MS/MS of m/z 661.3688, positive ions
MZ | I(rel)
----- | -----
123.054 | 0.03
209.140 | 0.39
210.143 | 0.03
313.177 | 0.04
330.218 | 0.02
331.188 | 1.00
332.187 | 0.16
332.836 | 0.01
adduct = [2M+H]+
formula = C16H22N6O2
smiles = CN(C)c1nc(O)cc(C2CCN(C(=O)Cc3ccnn3C)C2)n1
instrument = Bruker timsTOF Pro 2
collision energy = stepped 20/40/60 eV
ccs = 242.3
